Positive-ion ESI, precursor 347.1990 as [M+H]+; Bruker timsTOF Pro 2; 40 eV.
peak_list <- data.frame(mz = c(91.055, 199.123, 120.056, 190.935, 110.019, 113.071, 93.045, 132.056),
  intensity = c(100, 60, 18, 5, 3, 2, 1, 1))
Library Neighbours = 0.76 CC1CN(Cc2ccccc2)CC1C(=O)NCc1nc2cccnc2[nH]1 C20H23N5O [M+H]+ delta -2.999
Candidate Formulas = C9H25ClF2N10 (-0.9 ppm), C20H22N6 (+3.3 ppm), C11H28ClFN6O3 (+6.3 ppm); 38 CHNOPSFCl formulas within 10 ppm
Formula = C20H22N6
Fragments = 199.123 C13H15N2+; 120.056 C6H6N3+; 91.055 C7H7+
Diagnostic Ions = 91.055 = benzyl/tropylium
Smiles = C(c1ccccc1)n1nc(C)c(CNCc2nnc3ccccn23)c1C
